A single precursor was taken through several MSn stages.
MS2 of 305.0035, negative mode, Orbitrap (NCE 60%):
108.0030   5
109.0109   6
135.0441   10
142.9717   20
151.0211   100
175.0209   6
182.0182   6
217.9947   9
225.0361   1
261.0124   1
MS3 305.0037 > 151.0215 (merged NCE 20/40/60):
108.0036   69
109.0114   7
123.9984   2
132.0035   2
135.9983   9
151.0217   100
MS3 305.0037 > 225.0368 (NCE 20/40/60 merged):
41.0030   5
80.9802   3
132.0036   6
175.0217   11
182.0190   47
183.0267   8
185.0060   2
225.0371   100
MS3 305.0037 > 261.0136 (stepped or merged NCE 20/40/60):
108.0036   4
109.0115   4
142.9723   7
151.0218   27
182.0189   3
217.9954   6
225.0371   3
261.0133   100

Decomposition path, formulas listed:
C15H10ClO3S- -(C7H3ClO2)-> C8H7OS-
C15H10ClO3S- -(CHClO2)-> C14H9OS-
C15H10ClO3S- -(CO2)-> C14H10ClOS-
- The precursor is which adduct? [M-H]-
- Suggest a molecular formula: C15H11ClO3S
- What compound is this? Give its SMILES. CC(=O)c1ccc(Sc2ccc(Cl)cc2C(=O)O)cc1
